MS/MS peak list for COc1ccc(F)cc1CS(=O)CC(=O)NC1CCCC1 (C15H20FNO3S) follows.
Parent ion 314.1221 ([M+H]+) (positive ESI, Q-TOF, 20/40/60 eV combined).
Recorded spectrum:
peakList <- data.frame(mz_array = c(139.056, 109.045, 83.030, 111.061),
  intensity_array = c(100, 81, 14, 8),
  assignment = c("C8H8FO+", "C7H6F+", "C5H4F+", "C7H8F+"))
Collision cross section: 167.4
